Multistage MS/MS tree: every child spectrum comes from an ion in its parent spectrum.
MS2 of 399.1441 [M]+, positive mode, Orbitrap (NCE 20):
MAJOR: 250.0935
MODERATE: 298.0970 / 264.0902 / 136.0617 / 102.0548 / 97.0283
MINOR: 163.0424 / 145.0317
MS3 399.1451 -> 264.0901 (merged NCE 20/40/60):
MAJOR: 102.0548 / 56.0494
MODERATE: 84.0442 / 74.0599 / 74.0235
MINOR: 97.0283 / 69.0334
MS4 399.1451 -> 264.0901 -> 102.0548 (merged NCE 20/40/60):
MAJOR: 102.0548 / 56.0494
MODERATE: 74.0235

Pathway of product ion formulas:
C15H23N6O5S+ -(C5H5N5)-> C10H18NO5S+ -(C6H10O3S)-> C4H8NO2+
Best-fit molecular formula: C15H23N6O5S+. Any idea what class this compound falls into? Nucleosides, nucleotides, and analogues > 5-deoxyribonucleosides > 5-deoxy-5-thionucleosides. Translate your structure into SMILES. C[S+](CCC(N)C(=O)O)CC1OC(n2cnc3c(N)ncnc32)C(O)C1O. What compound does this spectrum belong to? S-adenosyl-L-methionine.
